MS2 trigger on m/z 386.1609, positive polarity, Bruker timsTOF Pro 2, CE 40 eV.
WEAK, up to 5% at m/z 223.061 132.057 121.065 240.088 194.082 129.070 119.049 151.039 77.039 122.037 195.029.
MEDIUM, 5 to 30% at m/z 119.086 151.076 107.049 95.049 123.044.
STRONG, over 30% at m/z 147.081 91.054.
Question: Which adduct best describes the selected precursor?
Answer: [M+H]+
Question: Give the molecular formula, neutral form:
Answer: C21H23NO6
Question: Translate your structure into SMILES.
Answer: CCOc1cc(C(=O)NC2CCCOc3ccccc32)ccc1OCC(=O)O
